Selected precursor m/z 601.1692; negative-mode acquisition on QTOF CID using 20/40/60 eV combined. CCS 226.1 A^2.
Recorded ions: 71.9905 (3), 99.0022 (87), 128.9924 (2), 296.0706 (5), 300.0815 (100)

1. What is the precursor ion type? [2M-H]-
2. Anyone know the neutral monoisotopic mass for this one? 301.0885
3. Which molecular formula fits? C15H15N3O2S
4. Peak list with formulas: 300.0815 C15H14N3O2S-, 99.0022 C3H3N2S-
5. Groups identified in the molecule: urea, benzene ring, thiazole, alkyne
6. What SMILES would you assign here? C#CCOc1ccc(CCNC(=O)Nc2nccs2)cc1
